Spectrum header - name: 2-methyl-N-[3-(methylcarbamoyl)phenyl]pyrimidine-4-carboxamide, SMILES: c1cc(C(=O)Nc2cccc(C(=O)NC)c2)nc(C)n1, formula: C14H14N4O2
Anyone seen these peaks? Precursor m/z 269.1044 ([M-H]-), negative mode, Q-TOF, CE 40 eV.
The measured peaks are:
92.0505/2 93.0461/20 118.0296/100 175.0508/21
Ion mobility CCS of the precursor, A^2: 169.4
